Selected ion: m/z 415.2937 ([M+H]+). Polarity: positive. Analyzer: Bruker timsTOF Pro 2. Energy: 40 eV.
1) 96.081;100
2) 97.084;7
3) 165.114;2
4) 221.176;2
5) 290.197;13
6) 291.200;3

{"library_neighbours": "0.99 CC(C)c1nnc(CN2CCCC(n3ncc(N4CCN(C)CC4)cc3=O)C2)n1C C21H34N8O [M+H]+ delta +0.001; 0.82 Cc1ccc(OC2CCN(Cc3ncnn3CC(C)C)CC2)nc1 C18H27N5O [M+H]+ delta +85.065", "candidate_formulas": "C21H34N8O (+2.1 ppm), C20H38N4O5 (+5.3 ppm), C23H43O4P (-8.4 ppm), C13H35FN10O4 (+9.0 ppm); 35 CHNOPSFCl formulas within 10 ppm", "formula": "C21H34N8O", "fragments": "290.197 C15H24N5O+, 96.081 C6H10N+", "smiles": "CC(C)Cn1ncnc1CN1CCCC(n2ncc(N3CCN(C)CC3)cc2=O)C1"}
